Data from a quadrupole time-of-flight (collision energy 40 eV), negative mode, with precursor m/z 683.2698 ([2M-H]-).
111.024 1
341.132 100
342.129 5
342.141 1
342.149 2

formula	C19H19FN2O3
precursor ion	C38H37F2N4O6-
groups	amide; lactam; phenol; benzene ring; aryl fluoride
smiles	C1(c2ccccc2)C(CNC(=O)c2ccc(O)cc2F)CC(=O)N1C
name	2-fluoro-4-hydroxy-N-[(1-methyl-5-oxo-2-phenylpyrrolidin-3-yl)methyl]benzamide
